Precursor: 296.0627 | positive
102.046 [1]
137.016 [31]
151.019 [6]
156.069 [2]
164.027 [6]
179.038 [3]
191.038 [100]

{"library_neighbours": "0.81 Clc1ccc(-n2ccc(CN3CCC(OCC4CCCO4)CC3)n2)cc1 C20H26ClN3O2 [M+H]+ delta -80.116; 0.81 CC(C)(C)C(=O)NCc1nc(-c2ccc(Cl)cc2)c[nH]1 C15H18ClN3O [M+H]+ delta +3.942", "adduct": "[M+H]+", "formula": "C13H14ClN3OS", "groups": "amide, thioether, benzene ring, imidazole, aryl chloride", "smiles": "CSCC(=O)NCc1nc(-c2ccc(Cl)cc2)c[nH]1", "instrument": "Bruker timsTOF Pro 2", "collision_energy": "40 eV", "ccs": "173.0"}
